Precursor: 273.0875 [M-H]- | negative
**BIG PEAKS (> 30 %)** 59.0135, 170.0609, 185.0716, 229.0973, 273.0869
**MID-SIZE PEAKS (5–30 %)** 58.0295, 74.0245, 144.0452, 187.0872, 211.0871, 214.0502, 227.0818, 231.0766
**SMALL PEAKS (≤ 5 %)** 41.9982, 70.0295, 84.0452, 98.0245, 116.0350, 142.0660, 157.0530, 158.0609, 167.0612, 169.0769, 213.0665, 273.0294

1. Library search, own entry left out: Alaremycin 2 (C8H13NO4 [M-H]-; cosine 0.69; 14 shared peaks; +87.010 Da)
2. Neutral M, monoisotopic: 274.0954
3. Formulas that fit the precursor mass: C10H18F3O3P (+0.8 ppm), C14H14N2O4 (-2.1 ppm), C15H15FN2S (+2.8 ppm), C14H17ClF2O (+4.3 ppm); 12 CHNOPSFCl formulas within 5 ppm
4. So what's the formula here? C14H14N2O4
5. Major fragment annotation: 229.0973 C13H13N2O2-, 185.0716 C11H9N2O-, 170.0609 C11H8NO-, 144.0452 C9H6NO-, 59.0135 C2H3O2-
6. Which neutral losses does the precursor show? CO2 (carbon dioxide) to 229.0973
7. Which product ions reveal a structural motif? 74.0245 = glycinate, 59.0135 = acetate or sugar cross-ring ion
8. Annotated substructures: carboxylic acid; amide
9. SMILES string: c1(=O)ccccc2[nH]cc(CC(NC(C)=O)C(=O)O)c12
10. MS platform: Orbitrap ID-X
11. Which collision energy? 30% (normalized)
